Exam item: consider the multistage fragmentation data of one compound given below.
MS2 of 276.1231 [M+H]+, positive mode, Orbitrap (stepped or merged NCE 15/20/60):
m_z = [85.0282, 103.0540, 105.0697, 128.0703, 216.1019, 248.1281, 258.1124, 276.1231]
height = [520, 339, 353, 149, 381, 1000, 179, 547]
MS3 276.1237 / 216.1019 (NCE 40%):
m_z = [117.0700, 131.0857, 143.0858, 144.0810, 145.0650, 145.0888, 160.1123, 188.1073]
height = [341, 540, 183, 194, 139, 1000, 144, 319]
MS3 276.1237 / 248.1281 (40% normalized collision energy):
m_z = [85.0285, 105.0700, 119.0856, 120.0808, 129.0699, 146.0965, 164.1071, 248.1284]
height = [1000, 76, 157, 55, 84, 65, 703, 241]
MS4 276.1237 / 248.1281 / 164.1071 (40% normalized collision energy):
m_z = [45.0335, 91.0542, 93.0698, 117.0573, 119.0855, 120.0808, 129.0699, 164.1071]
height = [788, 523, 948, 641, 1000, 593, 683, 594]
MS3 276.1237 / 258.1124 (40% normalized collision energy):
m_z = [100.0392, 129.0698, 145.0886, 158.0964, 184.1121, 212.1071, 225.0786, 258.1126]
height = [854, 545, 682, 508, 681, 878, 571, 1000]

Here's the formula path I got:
C15H18NO4+, minus C2H4O2 gives C13H14NO2+
C15H18NO4+, minus CO gives C14H18NO3+, minus C4H4O2 gives C10H14NO+
C15H18NO4+, minus H2O gives C15H16NO3+
So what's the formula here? C15H17NO4. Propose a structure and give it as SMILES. O=C(O)CC1CN(C(=O)C2Cc3ccccc32)CCO1.
